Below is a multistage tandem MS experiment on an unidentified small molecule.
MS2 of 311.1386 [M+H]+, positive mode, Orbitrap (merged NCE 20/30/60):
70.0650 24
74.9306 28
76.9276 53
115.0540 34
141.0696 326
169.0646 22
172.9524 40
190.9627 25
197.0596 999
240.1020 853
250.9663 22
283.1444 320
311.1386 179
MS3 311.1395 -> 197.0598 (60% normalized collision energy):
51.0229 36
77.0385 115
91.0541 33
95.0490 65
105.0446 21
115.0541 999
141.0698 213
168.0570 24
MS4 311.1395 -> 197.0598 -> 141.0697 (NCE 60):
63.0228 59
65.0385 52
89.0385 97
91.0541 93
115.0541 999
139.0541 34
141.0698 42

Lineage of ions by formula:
C18H19N2O3+ -(C5H10N2O)-> C13H9O2+ -(C2O2)-> C11H9+
1. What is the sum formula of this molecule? C18H18N2O3
2. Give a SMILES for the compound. CC1C(=O)NCCN1C(=O)c1ccc(Oc2ccccc2)cc1
